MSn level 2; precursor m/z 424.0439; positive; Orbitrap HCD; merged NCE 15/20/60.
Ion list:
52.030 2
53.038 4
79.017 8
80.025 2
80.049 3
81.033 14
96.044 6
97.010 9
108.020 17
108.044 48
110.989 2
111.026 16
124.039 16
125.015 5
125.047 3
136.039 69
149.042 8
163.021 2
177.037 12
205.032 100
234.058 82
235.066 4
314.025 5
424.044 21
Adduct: [M+H]+
Neutral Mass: 423.0366
Precursor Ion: C19H19ClNO4S2+
Fragments: 234.058 C12H12NO2S+; 205.032 C11H9O2S+; 136.039 C7H6NO2+; 124.039 C6H6NO2+; 111.026 C6H7S+; 108.044 C6H6NO+; 97.010 C5H5S+; 81.033 C5H5O+
Diagnostic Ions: 125.015 = chlorobenzyl
Formula: C19H18ClNO4S2
Rdbe: 11
Groups: amide, sulfone, benzene ring, furan, thiophene, aryl chloride
Smiles: O=C(NCCc1cccs1)c1ccc(CS(=O)(=O)Cc2ccccc2Cl)o1
